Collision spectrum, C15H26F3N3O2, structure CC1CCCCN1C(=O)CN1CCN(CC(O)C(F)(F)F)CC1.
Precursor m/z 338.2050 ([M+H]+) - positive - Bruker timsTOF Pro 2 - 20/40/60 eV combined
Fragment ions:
> 30 %: 338.2057, 211.1058, 168.0640 | 5–30 %: 113.0218, 98.0849 | ≤ 5 %: 140.0330, 97.0768, 70.0662
CCS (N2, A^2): 181.5
